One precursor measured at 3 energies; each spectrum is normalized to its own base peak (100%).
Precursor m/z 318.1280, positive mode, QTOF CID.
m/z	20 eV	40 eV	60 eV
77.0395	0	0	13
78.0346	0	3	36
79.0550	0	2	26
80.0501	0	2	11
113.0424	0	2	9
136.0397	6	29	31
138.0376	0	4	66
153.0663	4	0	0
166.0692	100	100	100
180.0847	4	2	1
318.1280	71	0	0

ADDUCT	[M+H]+
FORMULA	C16H19N3O2S
SMILES	COc1ncccc1C(=O)NCCc1nc2c(s1)CCCC2
